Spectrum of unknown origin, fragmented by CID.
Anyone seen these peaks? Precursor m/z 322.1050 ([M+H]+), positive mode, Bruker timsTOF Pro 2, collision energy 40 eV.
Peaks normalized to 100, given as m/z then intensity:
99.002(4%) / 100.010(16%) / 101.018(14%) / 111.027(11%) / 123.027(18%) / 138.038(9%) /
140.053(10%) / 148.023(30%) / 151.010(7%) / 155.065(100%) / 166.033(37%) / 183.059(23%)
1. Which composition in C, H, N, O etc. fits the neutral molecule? C15H19N3OS2
2. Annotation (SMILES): CC(C)C(Sc1ncc[nH]1)C(=O)N1CCc2sccc2C1
